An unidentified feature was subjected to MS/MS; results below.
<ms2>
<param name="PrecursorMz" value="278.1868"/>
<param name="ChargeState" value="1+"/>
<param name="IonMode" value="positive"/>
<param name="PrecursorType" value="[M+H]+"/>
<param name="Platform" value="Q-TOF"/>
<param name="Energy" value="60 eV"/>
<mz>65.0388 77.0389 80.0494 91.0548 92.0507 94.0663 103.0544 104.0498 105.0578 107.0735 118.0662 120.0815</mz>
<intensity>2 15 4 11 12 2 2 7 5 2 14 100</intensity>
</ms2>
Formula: C15H23N3O2
Smiles: CCC1CN(C(=O)NCCc2ccncc2C)CCO1
Name: 2-ethyl-N-[2-(3-methylpyridin-4-yl)ethyl]morpholine-4-carboxamide
